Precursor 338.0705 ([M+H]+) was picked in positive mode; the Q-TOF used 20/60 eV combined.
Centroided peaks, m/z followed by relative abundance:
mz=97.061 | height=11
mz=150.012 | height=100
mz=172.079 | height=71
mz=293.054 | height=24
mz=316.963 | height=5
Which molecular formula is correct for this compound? C15H13ClFN3O3
Can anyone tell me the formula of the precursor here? C15H14ClFN3O3+
Structure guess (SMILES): NC(=O)C1CC(F)CN1C(=O)c1coc(-c2ccccc2Cl)n1
